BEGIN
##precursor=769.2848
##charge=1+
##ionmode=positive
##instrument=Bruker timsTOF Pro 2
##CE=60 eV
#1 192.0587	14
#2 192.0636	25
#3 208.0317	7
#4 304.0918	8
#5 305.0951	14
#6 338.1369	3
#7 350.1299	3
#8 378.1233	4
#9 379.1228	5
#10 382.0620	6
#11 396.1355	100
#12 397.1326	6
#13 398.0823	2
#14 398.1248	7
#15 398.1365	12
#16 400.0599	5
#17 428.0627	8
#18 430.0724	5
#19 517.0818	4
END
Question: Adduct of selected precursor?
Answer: [2M+Na]+
Question: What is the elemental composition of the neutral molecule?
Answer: C19H23N3O3S
Question: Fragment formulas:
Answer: 396.1355 C19H23N3NaO3S+, 350.1299 C18H21N3NaOS+, 192.0636 C8H11NNaO3+, 192.0587 C9H10N3S+
Question: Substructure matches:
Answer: amide, lactam, alcohol, benzene ring, thiazole
Question: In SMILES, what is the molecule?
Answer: Cc1nc(NC(=O)CN2CCCCC(O)C2=O)sc1Cc1ccccc1
Question: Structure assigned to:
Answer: N-(5-benzyl-4-methyl-1,3-thiazol-2-yl)-2-(3-hydroxy-2-oxoazepan-1-yl)acetamide
